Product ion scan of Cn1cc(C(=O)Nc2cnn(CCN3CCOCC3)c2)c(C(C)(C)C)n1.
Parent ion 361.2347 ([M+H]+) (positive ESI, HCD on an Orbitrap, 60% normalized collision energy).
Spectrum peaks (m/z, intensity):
114.0911=100 C6H12NO+ / 70.0649=37 C4H8N+ / 204.0632=33 / 84.0805=14 C5H10N+ / 42.0337=10 C2H4N+ / 86.0962=5 C5H12N+ / 165.1021=4 C9H13N2O+ / 45.0334=2 C2H5O+ / 67.0540=2 C5H7+
